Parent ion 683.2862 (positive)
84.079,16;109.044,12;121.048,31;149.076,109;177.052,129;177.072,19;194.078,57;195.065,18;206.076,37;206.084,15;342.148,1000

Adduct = [2M+H]+
Formula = C16H16FN7O
Precursor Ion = C32H33F2N14O2+
Smiles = Cc1nc(C(=O)N2CCCC2c2cccc(F)c2)nn1-c1nnc[nH]1
Instrument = Bruker timsTOF Pro 2
Collision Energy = stepped 20/40/60 eV
Ccs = 267.7
